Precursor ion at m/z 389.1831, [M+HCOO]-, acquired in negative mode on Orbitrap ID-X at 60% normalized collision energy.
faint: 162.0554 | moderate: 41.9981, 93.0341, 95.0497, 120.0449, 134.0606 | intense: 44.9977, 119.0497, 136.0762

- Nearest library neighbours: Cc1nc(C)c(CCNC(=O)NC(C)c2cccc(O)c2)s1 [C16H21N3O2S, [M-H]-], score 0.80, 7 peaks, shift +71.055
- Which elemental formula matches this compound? C18H24N4O3
- Assign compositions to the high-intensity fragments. 136.0762 C8H10NO-, 119.0497 C8H7O-, 41.9981 CNO-
- Unsaturation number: 9
- Proposed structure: Cc1c(C2OCCC2NC(=O)NC(C)c2cccc(O)c2)cnn1C
